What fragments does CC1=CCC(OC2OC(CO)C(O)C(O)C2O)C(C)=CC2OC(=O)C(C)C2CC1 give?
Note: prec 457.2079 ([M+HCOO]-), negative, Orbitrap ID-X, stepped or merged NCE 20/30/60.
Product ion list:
strong (>30%): 44.998
medium (5-30%): 411.200 457.206
weak (<5%): 59.013 71.013
